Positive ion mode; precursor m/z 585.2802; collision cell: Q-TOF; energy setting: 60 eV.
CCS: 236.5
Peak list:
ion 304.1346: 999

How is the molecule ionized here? [2M+Na]+
Identify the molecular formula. C15H23NO2S
